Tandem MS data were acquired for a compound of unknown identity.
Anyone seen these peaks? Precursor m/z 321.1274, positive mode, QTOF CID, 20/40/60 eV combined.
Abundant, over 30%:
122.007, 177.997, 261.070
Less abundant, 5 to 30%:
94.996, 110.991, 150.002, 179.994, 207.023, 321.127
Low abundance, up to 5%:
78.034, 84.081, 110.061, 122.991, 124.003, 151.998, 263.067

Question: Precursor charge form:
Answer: [M+H]+
Question: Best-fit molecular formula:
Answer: C16H20N2O3S
Question: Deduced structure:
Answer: CCCOC1CCCN(C(=O)c2ncoc2-c2cccs2)C1
Question: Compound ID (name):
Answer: 3-propoxy-1-[5-(thiophen-2-yl)-1,3-oxazole-4-carbonyl]piperidine
